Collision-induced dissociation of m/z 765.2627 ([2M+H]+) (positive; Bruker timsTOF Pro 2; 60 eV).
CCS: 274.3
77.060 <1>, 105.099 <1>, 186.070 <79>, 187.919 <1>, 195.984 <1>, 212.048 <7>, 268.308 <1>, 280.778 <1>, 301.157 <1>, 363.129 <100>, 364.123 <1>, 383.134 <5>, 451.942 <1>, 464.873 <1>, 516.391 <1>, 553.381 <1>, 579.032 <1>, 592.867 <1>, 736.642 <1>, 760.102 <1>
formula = C17H20F2N4O2S
fragments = 212.048 C8H10N3O2S+
smiles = CC(F)(F)c1cccc(CNC(=O)Nc2nnc(C3CCOCC3)s2)c1
